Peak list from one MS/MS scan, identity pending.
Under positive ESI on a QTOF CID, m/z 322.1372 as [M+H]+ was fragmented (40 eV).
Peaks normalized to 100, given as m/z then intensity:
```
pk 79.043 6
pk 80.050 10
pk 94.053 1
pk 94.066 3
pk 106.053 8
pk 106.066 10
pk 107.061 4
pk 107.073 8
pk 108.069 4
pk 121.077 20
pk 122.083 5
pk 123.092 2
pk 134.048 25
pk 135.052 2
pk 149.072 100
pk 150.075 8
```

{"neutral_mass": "321.1289", "precursor_ion": "C16H18F2N3O2+", "fragments": "107.073 C7H9N+, 107.061 C6H7N2+", "formula": "C16H17F2N3O2", "rdbe": "9", "groups": "urea; benzene ring; pyridine; aryl fluoride", "smiles": "CC(NC(=O)NCCOc1ccc(F)c(F)c1)c1ccncc1"}
